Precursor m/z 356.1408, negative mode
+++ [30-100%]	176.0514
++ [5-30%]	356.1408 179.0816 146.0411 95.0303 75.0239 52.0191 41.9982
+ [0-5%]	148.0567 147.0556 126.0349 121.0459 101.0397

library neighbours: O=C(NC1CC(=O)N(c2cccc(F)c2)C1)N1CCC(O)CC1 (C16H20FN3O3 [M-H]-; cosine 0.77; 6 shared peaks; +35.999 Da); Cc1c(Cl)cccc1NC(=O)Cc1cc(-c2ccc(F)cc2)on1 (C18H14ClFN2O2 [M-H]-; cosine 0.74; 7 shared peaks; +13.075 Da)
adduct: [M-H]-
formula: C19H20FN3O3
smiles: COc1ccccc1CNC(=O)NC1CC(=O)N(c2cccc(F)c2)C1
instrument: Orbitrap ID-X, MSn scans merged into one pseudo-MS2
collision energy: stepped or merged NCE 15/20/40/60
